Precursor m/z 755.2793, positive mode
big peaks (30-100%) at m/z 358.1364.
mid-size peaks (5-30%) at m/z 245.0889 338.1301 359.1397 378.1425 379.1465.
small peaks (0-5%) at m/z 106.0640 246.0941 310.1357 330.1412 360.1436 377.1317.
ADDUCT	[2M+H]+
FORMULA	C19H18F3N3O2
FRAGMENTS	378.1425 C19H19F3N3O2+; 358.1364 C19H18F2N3O2+; 338.1301 C19H17FN3O2+; 330.1412 C18H18F2N3O+; 106.0640 C7H8N+
SMILES	N(C(C)=O)c1ccc(NC2CCN(c3ccccc3)C2=O)c(C(F)(F)F)c1
NAME	N-{4-[(2-oxo-1-phenylpyrrolidin-3-yl)amino]-3-(trifluoromethyl)phenyl}acetamide
INSTRUMENT	Bruker timsTOF Pro 2
COLLISION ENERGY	40 eV
CCS	256.0
